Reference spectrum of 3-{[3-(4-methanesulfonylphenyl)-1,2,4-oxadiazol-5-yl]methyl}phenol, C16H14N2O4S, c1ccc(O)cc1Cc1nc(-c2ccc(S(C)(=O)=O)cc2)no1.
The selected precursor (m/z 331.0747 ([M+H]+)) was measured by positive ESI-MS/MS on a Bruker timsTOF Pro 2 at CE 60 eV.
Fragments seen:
mz = [77.0387, 79.0542, 107.0494, 110.9999, 125.9873, 133.0636, 169.0056, 187.0618]
intensity = [0.67, 0.21, 1.00, 0.17, 0.18, 0.14, 0.17, 0.14]
assignment = ["C6H5+", "C6H7+", "C7H7O+", "", "", "", "", ""]
CCS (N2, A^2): 183.6
